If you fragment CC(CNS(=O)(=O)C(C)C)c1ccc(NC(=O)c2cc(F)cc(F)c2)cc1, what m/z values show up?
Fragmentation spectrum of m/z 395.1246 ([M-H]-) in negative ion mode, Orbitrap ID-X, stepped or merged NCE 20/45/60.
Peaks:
       m/z  rel. int.        Ion
  395.1228       1000 C19H21F2N2O3S-
  122.0277        768  C3H8NO2S-
   79.9807        532    H2NO2S-
  113.0204        121    C6H3F2-
  258.0726        105
   78.9729         88     HNO2S-
  146.0608         67    C9H8NO-
   93.0142         66     C6H2F-
   61.9701         63       NOS-
